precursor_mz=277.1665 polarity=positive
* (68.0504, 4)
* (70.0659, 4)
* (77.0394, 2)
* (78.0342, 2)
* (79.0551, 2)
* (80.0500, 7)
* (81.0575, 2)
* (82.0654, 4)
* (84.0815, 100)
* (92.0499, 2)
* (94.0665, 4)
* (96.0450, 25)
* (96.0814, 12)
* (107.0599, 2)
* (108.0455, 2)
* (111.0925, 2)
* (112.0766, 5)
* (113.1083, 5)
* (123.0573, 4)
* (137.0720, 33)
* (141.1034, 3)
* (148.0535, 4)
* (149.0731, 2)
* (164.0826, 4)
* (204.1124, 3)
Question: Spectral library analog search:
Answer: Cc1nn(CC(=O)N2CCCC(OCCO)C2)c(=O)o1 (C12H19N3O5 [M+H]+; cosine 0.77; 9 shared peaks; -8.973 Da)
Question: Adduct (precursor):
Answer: [M+H]+
Question: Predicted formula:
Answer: C14H20N4O2
Question: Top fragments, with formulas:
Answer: 137.0720 C7H9N2O+; 96.0450 C5H6NO+; 84.0815 C5H10N+
Question: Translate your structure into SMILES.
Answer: COc1ncnc2c1CN(C1CCCCNC1=O)CC2
Question: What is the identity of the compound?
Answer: 3-{4-methoxy-5H,6H,7H,8H-pyrido[4,3-d]pyrimidin-6-yl}azepan-2-one
Question: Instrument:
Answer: Bruker timsTOF Pro 2
Question: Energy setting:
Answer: 60 eV
Question: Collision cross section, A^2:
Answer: 164.2
